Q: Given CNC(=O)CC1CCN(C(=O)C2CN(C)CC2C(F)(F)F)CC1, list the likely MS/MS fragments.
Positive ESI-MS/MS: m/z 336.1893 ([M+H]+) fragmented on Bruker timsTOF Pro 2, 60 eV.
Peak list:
m/z = 81.057 intensity = 3 ann = C5H7N+,
m/z = 82.065 intensity = 19 ann = C5H8N+,
m/z = 89.020 intensity = 13 ann = C4H3F2+,
m/z = 103.036 intensity = 2 ann = C5H5F2+,
m/z = 109.026 intensity = 25 ann = C4H4F3+,
m/z = 112.056 intensity = 23 ann = C6H7FN+,
m/z = 126.092 intensity = 7 ann = C7H12NO+,
m/z = 130.047 intensity = 9,
m/z = 132.062 intensity = 5 ann = C6H8F2N+,
m/z = 137.021 intensity = 23 ann = C5H4F3O+,
m/z = 150.053 intensity = 15 ann = C6H7F3N+,
m/z = 152.069 intensity = 100 ann = C6H9F3N+,
m/z = 180.064 intensity = 3 ann = C7H9F3NO+
